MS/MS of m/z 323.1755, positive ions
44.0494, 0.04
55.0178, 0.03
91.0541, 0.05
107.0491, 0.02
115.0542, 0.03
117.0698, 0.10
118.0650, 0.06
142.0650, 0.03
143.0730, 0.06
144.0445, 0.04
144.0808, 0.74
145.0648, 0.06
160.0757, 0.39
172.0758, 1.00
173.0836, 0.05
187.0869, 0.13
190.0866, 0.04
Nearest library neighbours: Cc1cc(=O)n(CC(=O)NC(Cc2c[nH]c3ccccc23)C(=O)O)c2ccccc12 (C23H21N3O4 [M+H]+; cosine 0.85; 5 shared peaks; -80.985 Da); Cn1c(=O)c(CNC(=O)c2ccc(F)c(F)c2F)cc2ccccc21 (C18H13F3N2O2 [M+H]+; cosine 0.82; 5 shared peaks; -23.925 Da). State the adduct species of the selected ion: [M+H]+. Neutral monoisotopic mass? 322.1681. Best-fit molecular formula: C20H22N2O2. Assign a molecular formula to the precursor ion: C20H23N2O2+. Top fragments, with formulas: 172.0758 C11H10NO+, 160.0757 C10H10NO+, 144.0808 C10H10N+. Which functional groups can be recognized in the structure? secondary amine; benzene ring; pyridine. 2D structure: [nH]1c(CNCCCOc2ccccc2)cc(=O)c2cc(C)ccc12. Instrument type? Orbitrap ID-X. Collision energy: 60% (normalized).
